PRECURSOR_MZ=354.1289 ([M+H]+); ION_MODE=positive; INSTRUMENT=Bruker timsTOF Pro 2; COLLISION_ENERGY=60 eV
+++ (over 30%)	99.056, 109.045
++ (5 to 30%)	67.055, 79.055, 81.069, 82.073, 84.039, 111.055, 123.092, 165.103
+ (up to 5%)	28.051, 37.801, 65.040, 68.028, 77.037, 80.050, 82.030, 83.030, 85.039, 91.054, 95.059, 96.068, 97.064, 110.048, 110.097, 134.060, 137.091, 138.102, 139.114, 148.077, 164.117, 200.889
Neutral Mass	353.1209
Precursor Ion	C16H21FN3O3S+
Fragments	134.060 C8H8NO+, 123.092 C7H11N2+, 111.055 C5H7N2O+, 109.045 C7H6F+, 99.056 C4H7N2O+, 81.069 C6H9+, 80.050 C5H6N+, 67.055 C5H7+
Diagnostic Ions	109.045 = fluorobenzyl
Formula	C16H20FN3O3S
Rdbe	8
Groups	sulfonamide, benzene ring, aryl fluoride
Smiles	Cc1nnc(CC2CCC(NS(=O)(=O)c3cc(F)ccc3C)C2)o1
Name	5-fluoro-2-methyl-N-[(1S,3R)-3-[(5-methyl-1,3,4-oxadiazol-2-yl)methyl]cyclopentyl]benzene-1-sulfonamide
